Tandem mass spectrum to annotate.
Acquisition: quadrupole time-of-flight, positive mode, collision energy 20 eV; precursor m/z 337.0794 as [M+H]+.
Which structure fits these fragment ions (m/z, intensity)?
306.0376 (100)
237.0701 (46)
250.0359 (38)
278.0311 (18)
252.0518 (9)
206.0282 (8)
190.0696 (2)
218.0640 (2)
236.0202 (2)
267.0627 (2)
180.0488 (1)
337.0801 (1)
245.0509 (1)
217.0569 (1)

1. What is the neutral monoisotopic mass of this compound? 336.0715
2. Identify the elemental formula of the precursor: C14H17N4O2S2+
3. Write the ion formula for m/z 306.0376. C13H12N3O2S2+
4. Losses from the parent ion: CH5N (methylamine) to 306.0376
5. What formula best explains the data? C14H16N4O2S2
6. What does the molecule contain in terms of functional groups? amide; thiophene
7. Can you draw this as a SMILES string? CNC(=O)c1c(NC(=O)c2snnc2C)sc2c1CCCC2
